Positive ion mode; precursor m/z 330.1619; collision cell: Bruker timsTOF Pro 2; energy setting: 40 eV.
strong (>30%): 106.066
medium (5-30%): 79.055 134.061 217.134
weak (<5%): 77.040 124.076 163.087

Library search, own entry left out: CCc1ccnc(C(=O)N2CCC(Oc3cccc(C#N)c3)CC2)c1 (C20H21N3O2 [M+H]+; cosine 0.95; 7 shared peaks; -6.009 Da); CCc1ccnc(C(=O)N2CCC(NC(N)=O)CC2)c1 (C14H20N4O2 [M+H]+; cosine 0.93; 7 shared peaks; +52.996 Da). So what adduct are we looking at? [M+H]+. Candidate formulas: C10H22ClF2N7O (+1.2 ppm), C18H20FN3O2 (+2.0 ppm), C13H21ClFN7 (+4.6 ppm); 40 CHNOPSFCl formulas within 10 ppm. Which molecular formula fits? C18H20FN3O2. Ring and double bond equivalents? 10. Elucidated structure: Cc1ccc(C(=O)N2CCCC(Oc3ncccc3F)C2)nc1C.
